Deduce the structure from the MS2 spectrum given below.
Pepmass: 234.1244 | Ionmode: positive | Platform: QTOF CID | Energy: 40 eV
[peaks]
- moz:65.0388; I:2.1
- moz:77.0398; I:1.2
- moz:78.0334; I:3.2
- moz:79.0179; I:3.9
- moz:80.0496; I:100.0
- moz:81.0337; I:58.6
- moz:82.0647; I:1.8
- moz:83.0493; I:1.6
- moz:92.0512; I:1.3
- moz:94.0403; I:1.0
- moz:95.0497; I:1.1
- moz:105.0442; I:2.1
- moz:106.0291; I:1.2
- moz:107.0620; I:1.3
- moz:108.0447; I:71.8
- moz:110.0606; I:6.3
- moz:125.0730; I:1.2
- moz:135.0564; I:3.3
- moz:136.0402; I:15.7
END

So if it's [M+H-CH3OH]+, the molecule itself is 234.1244 + 31.0189 = 265.1433 Da.
There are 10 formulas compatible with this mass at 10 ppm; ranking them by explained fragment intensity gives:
C13H19N3O3 +2.6 ppm, 100%
C7H20N7O2P +6.5 ppm, 99%
C8H20ClN7O +5.9 ppm, 96%
C11H24NO4P -3.6 ppm, 64%
The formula C13H19N3O3 best accounts for the observed fragments, at +2.6 ppm and RDBE 6.
Top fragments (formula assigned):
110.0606 C6H8NO+, loss of C6H8N2O
108.0447 C6H6NO+, loss of C6H10N2O
81.0337 C5H5O+, loss of C7H11N3O
80.0496 C5H6N+, loss of C7H10N2O2
79.0179 C5H3O+, loss of C7H13N3O
Fragment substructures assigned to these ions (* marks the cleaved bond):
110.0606 *Cc1ccc(CN*)o1
108.0447 *Cc1ccc(CN*)o1
Identified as COCc1ccc(CNc2nnc(C(C)(C)C)o2)o1 (molecular formula C13H19N3O3).
